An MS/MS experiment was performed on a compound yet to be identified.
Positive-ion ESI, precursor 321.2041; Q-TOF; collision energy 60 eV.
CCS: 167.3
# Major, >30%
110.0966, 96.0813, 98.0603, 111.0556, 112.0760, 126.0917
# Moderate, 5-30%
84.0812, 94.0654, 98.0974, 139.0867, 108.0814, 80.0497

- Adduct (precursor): [M+H]+
- What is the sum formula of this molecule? C15H24N6O2
- Detected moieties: amide; alcohol; tertiary amine; nitrile; piperidine
- Proposed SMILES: CN(CCC#N)C(=O)CCN1CCCC(O)(Cn2ccnn2)C1
- Title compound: N-(2-cyanoethyl)-3-{3-hydroxy-3-[(1H-1,2,3-triazol-1-yl)methyl]piperidin-1-yl}-N-methylpropanamide
